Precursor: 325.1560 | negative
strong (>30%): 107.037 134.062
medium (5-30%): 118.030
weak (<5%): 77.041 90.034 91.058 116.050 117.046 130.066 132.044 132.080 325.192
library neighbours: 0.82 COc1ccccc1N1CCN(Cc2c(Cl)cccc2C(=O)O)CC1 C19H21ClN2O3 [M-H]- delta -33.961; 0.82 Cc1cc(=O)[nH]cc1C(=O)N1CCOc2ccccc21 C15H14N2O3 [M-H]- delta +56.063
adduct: [M-H]-
neutral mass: 326.1630
candidate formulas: C11H24ClFN6O2 (-0.2 ppm), C19H22N2O3 (+0.7 ppm), C10H27N6O2PS (-6.5 ppm), C12H27FN4OS2 (+6.9 ppm); 41 CHNOPSFCl formulas within 10 ppm
formula: C19H22N2O3
fragments: 134.062 C8H8NO-; 118.030 C7H4NO-; 116.050 C8H6N-; 107.037 C6H5NO-
smiles: COc1ccccc1N1CCN(Cc2ccccc2C(=O)O)CC1
instrument: Bruker timsTOF Pro 2
collision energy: 40 eV
ccs: 186.3
